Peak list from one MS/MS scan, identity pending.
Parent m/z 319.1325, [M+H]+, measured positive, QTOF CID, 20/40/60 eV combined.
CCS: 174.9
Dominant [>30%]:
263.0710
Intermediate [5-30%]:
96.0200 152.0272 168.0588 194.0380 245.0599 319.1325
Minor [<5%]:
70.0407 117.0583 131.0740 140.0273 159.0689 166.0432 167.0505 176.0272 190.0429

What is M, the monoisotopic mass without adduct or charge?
318.1247
What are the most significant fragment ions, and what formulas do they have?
263.0710 C12H12ClN4O+; 245.0599 C12H10ClN4+; 194.0380 C10H9ClNO+; 168.0588 C9H11ClN+; 152.0272 C8H7ClN+; 96.0200 C3H2N3O+
Which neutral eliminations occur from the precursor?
C4H8 (butene) to 263.0710
Proposed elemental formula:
C16H19ClN4O
Count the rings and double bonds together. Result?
9
Moieties:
amide, benzene ring, aryl chloride
Structural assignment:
CC1Cc2cc(Cl)ccc2N1C(=O)c1ncn(C(C)(C)C)n1
Which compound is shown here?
1-(1-tert-butyl-1H-1,2,4-triazole-3-carbonyl)-5-chloro-2-methyl-2,3-dihydro-1H-indole
